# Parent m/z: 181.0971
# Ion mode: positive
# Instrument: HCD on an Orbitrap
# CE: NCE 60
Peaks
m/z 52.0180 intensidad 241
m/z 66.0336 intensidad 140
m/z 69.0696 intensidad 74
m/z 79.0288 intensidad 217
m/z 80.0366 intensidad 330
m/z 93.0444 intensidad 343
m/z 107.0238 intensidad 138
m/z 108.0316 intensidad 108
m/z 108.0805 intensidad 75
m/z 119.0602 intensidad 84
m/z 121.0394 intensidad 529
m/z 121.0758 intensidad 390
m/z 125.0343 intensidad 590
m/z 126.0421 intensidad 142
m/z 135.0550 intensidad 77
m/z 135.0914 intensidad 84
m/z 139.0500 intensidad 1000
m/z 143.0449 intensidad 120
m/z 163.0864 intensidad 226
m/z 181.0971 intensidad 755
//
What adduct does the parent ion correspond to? [M+H]+. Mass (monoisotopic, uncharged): 180.0899. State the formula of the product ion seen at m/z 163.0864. C9H11N2O+. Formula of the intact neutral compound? C9H12N2O2. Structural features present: carboxylic acid, imidazole. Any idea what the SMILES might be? CC1CCc2nc(C(=O)O)cn2C1.
